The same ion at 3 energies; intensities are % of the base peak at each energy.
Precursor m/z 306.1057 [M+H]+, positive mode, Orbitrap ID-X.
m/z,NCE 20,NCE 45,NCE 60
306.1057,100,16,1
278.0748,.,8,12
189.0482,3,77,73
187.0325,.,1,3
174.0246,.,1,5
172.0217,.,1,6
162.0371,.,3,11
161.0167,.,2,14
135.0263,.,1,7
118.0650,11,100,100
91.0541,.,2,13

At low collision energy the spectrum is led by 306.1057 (C18H16N3S+); at high energy, 118.0650 (C8H8N+) takes over.
fragments: 278.0748 C16H12N3S+, 189.0482 C10H9N2S+, 162.0371 C9H8NS+, 161.0167 C8H5N2S+, 118.0650 C8H8N+
formula: C18H15N3S
smiles: c1(C=Nc2sc3c(c2C#N)CCCC3)c[nH]c2ccccc12
